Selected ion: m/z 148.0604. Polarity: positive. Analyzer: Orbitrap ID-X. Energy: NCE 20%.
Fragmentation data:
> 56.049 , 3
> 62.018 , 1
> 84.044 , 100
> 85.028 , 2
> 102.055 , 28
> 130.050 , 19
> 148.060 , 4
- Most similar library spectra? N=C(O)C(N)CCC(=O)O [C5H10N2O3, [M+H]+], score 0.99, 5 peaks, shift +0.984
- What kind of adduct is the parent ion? [M+H]+
- Which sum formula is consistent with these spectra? C5H9NO4
- Class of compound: Organic acids and derivatives > Carboxylic acids and derivatives > Amino acids, peptides, and analogues
- NP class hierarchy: Amino acids and Peptides > Small peptides
- Proposed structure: C(CC(N)C(=O)O)C(=O)O
- What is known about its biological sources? Caenorhabditis elegans, Pisum sativum, Escherichia coli and others
